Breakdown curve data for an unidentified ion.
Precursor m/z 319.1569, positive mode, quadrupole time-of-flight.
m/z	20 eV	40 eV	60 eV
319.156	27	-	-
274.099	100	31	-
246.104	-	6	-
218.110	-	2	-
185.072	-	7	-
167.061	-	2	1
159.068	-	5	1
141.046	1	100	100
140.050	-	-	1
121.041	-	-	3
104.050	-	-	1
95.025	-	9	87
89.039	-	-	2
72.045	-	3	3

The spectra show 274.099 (C14H13FN3O2+) as the strongest signal at low energy, with 141.046 (C6H6FN2O+) taking its place at high energy.
Name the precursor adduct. [M+H]+
Annotated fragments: 274.099 C14H13FN3O2+, 141.046 C6H6FN2O+, 95.025 C4H3N2O+
Which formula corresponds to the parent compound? C16H19FN4O2
Identify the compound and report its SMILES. Cc1ccc(C(=O)N(C)C)cc1NC(=O)c1cnn(CCF)c1
